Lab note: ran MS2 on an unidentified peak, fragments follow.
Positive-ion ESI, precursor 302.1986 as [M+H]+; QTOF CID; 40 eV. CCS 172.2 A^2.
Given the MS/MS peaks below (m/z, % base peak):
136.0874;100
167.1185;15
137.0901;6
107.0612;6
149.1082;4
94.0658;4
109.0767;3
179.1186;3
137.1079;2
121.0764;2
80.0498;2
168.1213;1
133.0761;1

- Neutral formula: C16H23N5O
- Structure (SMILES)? n1cc(C2OCCC2CNc2ncc(C)c(C)n2)cn1CC
- What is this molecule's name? rac-N-{[(2R,3S)-2-(1-ethyl-1H-pyrazol-4-yl)oxolan-3-yl]methyl}-4,5-dimethylpyrimidin-2-amine
